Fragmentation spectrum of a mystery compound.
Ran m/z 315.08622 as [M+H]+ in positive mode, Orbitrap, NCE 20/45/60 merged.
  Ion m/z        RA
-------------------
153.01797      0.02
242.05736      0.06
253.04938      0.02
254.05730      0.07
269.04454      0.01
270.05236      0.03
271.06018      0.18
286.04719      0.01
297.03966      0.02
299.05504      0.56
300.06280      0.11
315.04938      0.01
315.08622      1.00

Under [M+H]+, neutral M equals 315.08622 - 1.0073 = 314.0789 Da.
How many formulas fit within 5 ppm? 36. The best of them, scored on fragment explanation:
C9H15F5O6 +0.2 ppm, 91%
C17H14O6 -0.3 ppm, 98%
C15H16F2O3S +0.4 ppm, 100%
C8H16FN4O6P -0.7 ppm, 98%
Parsimony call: C17H14O6 (-0.3 ppm, RDBE 11) beats C15H16F2O3S, which covers the fragments equally but needs more heteroatom kinds.
Peak-by-peak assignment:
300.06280 C16H12O6+, loss of a methyl radical (CH3)
299.05504 C16H11O6+, loss of CH4
271.06018 C15H11O5+, loss of C2H4O
254.05730 C15H10O4+, loss of C2H5O2
242.05736 C14H10O4+, loss of C3H5O2
Identity: Velutin, C17H14O6, structure COc1cc(O)c2c(=O)cc(-c3ccc(O)c(OC)c3)oc2c1.
Natural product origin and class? Shikimates and Phenylpropanoids > Flavonoids > Flavones
Reported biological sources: Lethedon tannensis, Artemisia gmelinii, Vernonanthura nudiflora, Chromolaena meridensis and 10 more
